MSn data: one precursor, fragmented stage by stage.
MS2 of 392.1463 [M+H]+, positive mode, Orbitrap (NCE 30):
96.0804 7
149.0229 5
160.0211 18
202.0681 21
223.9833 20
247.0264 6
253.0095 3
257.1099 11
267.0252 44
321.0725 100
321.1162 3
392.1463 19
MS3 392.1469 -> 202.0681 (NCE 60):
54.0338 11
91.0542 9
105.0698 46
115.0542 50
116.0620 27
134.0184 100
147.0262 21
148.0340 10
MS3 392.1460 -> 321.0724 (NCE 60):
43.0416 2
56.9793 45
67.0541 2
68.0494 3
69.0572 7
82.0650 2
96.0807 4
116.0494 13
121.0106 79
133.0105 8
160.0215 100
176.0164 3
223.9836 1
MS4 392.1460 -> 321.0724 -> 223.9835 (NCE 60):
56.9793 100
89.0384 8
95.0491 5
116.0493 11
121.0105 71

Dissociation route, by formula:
C19H26N3O2S2+ -(C4H9N)-> C15H17N2O2S2+ -(C6H11N)-> C9H6NO2S2+
Formula: C19H25N3O2S2
Smiles: O=S(=O)(c1cnc(-c2ccccc2)s1)N1CCCC(N2CCCC2)CC1
